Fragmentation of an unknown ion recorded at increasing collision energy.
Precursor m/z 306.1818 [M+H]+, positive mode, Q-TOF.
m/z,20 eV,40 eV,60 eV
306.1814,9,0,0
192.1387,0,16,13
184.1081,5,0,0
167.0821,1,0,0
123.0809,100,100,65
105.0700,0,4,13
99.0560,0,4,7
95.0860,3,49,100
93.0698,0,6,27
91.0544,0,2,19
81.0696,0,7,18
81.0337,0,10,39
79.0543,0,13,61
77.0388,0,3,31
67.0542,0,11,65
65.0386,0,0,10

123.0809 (C8H11O+) dominates at low energy and 95.0860 (C7H11+) at high energy.
Exercise: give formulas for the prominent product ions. 192.1387 C12H18NO+; 123.0809 C8H11O+; 105.0700 C8H9+; 95.0860 C7H11+; 93.0698 C7H9+; 91.0544 C7H7+; 81.0696 C6H9+; 81.0337 C5H5O+. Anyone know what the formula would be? C16H23N3O3. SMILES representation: C1CCCCC1=CC(=O)NC1COCC1Oc1cnn(C)c1.
